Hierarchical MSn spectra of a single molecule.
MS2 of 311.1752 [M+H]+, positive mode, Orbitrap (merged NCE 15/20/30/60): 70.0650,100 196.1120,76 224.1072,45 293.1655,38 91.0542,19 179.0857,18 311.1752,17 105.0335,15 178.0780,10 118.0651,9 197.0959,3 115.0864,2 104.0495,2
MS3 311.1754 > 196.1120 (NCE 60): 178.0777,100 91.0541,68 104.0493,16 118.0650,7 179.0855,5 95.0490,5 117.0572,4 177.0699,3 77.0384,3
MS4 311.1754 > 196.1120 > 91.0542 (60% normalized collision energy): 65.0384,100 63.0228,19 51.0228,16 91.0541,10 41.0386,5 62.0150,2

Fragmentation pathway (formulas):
C19H23N2O2+ -(C5H9NO2)-> C14H14N+ -(C7H7N)-> C7H7+
- Which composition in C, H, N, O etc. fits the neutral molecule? C19H22N2O2
- Identify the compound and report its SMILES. O=C(NC(c1ccccc1)C(O)c1ccccc1)C1CCCN1
